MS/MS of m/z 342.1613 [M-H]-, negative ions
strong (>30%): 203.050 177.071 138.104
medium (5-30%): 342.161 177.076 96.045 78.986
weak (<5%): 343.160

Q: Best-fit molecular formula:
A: C14H25N5O3S
Q: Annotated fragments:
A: 203.050 C7H11N2O3S-, 138.104 C7H12N3-, 96.045 C5H6NO-, 78.986 CH3O2S-
Q: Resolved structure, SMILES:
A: CC(C)c1nn(C)cc1NC(=O)NC1CCN(S(C)(=O)=O)CC1
Q: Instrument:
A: Bruker timsTOF Pro 2
Q: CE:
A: 20 eV
Q: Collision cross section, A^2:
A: 190.2
